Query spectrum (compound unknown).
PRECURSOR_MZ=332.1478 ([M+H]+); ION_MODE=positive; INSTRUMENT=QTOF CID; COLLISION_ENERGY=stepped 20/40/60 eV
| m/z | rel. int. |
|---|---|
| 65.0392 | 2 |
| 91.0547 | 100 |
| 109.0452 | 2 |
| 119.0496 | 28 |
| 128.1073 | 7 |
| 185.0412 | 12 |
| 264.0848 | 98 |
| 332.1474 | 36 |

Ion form [M+H]+; neutral M computed as 332.1478 - 1.0073 = 331.1405.
Taking C16H20F3NO3 from the 47 candidates at 10 ppm (+3.0 ppm error, RDBE 6).
Main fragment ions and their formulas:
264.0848 C11H13F3NO3+, loss of C5H8
185.0412 C9H7F2O2+, loss of C7H14FNO
128.1073 C7H14NO+, loss of C9H7F3O2
119.0496 C8H7O+, loss of C8H14F3NO2
91.0547 C7H7+, loss of C9H14F3NO3; benzyl/tropylium
Annotated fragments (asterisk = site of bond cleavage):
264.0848 *OCC(*)NC(CO)c1ccccc1OC(F)(F)F
128.1073 *NC1COC2(CCC2)C1
119.0496 *c1ccccc1C(*)CO
ID: OCC(NC1COC2(CCC2)C1)c1ccccc1OC(F)(F)F  FORMULA: C16H20F3NO3
